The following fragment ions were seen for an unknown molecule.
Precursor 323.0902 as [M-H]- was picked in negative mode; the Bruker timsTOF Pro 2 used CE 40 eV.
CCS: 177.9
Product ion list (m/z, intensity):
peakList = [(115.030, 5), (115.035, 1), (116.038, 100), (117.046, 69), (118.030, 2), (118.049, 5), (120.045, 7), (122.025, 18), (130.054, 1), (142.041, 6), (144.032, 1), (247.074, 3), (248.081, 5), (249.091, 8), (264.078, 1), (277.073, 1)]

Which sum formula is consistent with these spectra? C15H12N6O3. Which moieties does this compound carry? amide; nitro; benzene ring. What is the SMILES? O=C(NCc1ccc([N+](=O)[O-])cc1)c1cccc(-n2cnnn2)c1.
